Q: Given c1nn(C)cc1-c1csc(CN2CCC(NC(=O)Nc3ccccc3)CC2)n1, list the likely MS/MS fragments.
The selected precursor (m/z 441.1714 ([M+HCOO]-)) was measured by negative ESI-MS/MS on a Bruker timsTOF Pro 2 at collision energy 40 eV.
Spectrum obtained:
strong: 92.0510 | medium: 137.0183; 302.1092
CCS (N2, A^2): 211.3
